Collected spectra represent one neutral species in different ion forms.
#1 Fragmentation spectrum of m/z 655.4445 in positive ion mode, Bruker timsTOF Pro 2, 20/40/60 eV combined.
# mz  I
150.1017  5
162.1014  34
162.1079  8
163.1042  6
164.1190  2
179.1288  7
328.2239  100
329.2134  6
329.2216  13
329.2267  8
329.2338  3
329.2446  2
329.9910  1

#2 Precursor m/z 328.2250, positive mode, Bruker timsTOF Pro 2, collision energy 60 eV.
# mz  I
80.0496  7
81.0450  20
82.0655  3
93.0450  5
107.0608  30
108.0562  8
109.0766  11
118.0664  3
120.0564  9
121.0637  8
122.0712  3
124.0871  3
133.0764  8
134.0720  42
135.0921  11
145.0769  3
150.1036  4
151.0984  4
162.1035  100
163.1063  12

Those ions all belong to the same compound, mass 327.2186 from 655.4445 as [2M+H]+, 327.2177 from 328.2250 as [M+H]+.
1. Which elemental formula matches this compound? C17H25N7
2. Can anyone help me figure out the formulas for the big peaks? from the [M+H]+ precursor, 162.1035 C9H12N3+; 134.0720 C7H8N3+; 109.0766 C6H9N2+; 107.0608 C6H7N2+; 81.0450 C4H5N2+
3. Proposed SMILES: CCc1nc2n(n1)CC(NCc1cnc(N3CCCC3)nc1)CC2
